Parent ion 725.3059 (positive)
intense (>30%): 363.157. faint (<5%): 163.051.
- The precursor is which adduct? [2M+H]+
- Composition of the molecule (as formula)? C19H18N6O2
- What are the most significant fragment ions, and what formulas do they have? 363.157 C19H19N6O2+, 163.051 C8H7N2O2+
- SMILES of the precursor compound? NC(=O)Nc1ccc(C(=O)N2CC(n3cc(-c4ccccc4)nn3)C2)cc1
- What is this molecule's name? {4-[3-(4-phenyl-1H-1,2,3-triazol-1-yl)azetidine-1-carbonyl]phenyl}urea
- MS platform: Bruker timsTOF Pro 2
- CE: 20 eV
- CCS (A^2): 259.9
